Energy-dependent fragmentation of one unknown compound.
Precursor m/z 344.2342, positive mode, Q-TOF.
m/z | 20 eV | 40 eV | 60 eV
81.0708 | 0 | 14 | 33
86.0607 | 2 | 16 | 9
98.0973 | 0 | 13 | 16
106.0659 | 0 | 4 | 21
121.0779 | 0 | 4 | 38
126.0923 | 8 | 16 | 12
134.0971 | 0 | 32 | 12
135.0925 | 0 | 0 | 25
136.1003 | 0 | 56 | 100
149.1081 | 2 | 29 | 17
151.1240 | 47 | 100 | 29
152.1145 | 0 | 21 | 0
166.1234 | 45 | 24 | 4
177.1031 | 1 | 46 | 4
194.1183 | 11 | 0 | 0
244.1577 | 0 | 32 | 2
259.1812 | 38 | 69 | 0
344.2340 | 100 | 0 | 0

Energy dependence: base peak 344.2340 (C20H30N3O2+) at low CE -> 136.1003 (C8H12N2+) at high CE.
ADDUCT	[M+H]+
FORMULA	C20H29N3O2
SMILES	Cc1c(NC(=O)C2CCC(NC(=O)C3CC3)CC2)cccc1N(C)C
